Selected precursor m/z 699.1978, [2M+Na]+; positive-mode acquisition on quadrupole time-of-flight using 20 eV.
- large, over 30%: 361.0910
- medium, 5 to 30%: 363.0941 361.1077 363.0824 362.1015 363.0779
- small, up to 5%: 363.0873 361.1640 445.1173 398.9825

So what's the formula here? C16H19ClN2O4
Sum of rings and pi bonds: 8
